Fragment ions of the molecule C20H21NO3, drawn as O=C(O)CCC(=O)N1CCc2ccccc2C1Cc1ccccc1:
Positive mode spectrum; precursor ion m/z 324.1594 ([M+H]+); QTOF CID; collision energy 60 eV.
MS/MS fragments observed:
91.0550:100[C7H7+] 105.0705:9[C8H9+] 127.0547:16[C10H7+] 128.0629:43[C10H8+] 129.0703:27[C10H9+] 178.0781:16[C14H10+] 186.0922:9[C12H12NO+] 191.0853:11[C15H11+]
Ion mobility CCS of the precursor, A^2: 172.2
